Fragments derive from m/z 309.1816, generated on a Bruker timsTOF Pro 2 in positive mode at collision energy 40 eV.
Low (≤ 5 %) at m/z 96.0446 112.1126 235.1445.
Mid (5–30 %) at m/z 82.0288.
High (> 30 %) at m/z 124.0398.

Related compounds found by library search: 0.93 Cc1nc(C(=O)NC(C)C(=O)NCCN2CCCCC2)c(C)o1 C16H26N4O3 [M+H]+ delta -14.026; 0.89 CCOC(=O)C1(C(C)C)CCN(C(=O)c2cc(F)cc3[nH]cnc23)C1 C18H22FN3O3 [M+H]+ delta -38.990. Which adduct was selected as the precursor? [M+H]+. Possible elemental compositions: C16H30ClFS (+0.8 ppm), C13H25FN2O5 (-1.4 ppm), C16H24N2O4 (+2.3 ppm), C19H23F3 (-2.8 ppm), C15H27F2O2P (+8.6 ppm); 22 CHNOPSFCl formulas within 10 ppm. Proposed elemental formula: C16H24N2O4. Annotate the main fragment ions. 124.0398 C6H6NO2+, 82.0288 C4H4NO+. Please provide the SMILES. CCCC1(C(=O)OCC)CCCN1C(=O)c1nc(C)oc1C.
